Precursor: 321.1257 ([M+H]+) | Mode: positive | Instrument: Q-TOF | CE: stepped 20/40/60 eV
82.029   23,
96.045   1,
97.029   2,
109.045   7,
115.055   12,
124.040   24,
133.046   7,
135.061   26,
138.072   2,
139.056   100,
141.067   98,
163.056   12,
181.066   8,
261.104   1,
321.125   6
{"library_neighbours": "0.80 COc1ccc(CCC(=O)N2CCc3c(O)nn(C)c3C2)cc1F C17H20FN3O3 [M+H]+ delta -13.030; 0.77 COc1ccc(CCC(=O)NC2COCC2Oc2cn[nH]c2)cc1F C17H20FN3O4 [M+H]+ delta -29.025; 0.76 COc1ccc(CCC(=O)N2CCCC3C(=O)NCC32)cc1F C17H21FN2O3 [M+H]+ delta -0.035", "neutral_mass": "320.1172", "candidate_formulas": "C16H17FN2O4 (+3.7 ppm), C12H16N8OS (+5.1 ppm), C12H21F4O3P (+6.2 ppm), C9H22F2N4O2S2 (+10.0 ppm); 58 CHNOPSFCl formulas within 10 ppm", "formula": "C16H17FN2O4", "precursor_ion": "C16H18FN2O4+", "fragments": "181.066 C10H10FO2+, 163.056 C10H8FO+, 139.056 C8H8FO+, 135.061 C9H8F+, 133.046 C9H6F+", "smiles": "Cc1noc(C)c1C(=O)NC(C)(CC(=O)O)c1cccc(F)c1"}
